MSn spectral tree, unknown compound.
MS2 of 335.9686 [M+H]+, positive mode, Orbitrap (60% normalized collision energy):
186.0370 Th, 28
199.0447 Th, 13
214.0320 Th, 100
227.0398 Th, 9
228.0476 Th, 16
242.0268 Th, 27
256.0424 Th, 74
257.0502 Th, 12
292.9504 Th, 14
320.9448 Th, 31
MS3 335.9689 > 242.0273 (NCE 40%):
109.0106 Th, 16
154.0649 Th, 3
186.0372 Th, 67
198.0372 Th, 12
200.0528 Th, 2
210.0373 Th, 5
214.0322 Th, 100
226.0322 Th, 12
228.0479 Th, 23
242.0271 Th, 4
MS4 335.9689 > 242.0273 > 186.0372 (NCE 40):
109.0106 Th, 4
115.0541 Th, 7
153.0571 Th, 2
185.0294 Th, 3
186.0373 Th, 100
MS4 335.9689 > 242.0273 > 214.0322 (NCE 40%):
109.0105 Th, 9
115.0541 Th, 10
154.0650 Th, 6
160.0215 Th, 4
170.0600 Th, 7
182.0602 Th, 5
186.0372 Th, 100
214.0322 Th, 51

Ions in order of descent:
C14H11BrNO2S+ -(CH3Br)-> C13H8NO2S+ -(C2O2)-> C11H8NS+
C14H11BrNO2S+ -(CH3Br)-> C13H8NO2S+ -(CO)-> C12H8NOS+
{"formula": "C14H10BrNO2S", "smiles": "c1(-c2cc(Br)c(O)c(OC)c2)nc2ccccc2s1", "name": "4-(1,3-benzothiazol-2-yl)-2-bromo-6-methoxyphenol"}
